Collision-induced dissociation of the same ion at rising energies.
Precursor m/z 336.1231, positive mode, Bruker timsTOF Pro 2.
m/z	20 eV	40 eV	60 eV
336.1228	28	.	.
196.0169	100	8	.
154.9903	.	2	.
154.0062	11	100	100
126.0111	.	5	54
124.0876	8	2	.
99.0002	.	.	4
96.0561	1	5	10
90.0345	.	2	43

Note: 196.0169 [C9H7ClNO2+] is the top peak at low CE, replaced by 154.0062 [C7H5ClNO+] once the energy is high.
Adduct:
[M+H]+
Formula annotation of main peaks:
196.0169 C9H7ClNO2+; 154.0062 C7H5ClNO+; 126.0111 C6H5ClN+; 90.0345 C6H4N+
Anyone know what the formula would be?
C15H18ClN5O2
Known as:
3-chloro-4-acetamido-N-[1-(1-ethyl-1H-1,2,4-triazol-5-yl)ethyl]benzamide
What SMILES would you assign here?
CCn1ncnc1C(C)NC(=O)c1ccc(NC(C)=O)c(Cl)c1
